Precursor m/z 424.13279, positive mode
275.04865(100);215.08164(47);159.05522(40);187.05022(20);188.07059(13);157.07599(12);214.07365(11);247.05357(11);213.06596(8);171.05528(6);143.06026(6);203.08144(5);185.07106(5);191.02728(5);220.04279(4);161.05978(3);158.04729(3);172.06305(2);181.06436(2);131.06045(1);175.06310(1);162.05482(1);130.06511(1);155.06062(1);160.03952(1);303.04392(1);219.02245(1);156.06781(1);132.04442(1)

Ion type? [M+H]+. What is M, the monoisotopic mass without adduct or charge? 423.1253. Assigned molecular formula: C22H21N3O4S. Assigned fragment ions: 275.04865 C13H11N2O3S+, 215.08164 C12H11N2O2+, 187.05022 C10H7N2O2+, 159.05522 C9H7N2O+, 157.07599 C10H9N2+. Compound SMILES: Cc1ccc(NC(=O)CSc2nccn(-c3ccc4c(c3)OCCO4)c2=O)c(C)c1. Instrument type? Orbitrap ID-X. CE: NCE 60.
